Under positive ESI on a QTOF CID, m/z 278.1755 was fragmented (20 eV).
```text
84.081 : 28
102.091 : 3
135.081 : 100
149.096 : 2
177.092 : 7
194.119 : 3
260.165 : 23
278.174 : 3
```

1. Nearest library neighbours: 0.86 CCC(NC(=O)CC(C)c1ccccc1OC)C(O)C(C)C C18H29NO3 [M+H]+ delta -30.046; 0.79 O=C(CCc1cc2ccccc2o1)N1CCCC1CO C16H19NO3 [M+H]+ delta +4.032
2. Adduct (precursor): [M+H]+
3. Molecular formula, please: C16H23NO3
4. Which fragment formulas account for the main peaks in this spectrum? 260.165 C16H22NO2+, 135.081 C9H11O+, 84.081 C5H10N+
5. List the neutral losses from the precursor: H2O (water) to 260.165
6. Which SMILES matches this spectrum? COc1ccccc1C(C)CC(=O)NC1CC(C)(O)C1
7. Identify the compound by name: 3-(2-methoxyphenyl)-N-[(1r,3s)-3-hydroxy-3-methylcyclobutyl]butanamide
